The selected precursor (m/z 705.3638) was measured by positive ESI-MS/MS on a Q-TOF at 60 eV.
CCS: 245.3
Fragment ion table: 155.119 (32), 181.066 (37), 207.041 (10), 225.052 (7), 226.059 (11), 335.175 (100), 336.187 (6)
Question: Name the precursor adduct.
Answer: [2M+H]+
Question: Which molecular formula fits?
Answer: C21H24N2O3
Question: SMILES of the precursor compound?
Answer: CN(C)CC1CCN(C(=O)c2ccccc2-c2ccccc2C(=O)O)C1
Question: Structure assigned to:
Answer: 2'-{3-[(dimethylamino)methyl]pyrrolidine-1-carbonyl}-[1,1'-biphenyl]-2-carboxylic acid
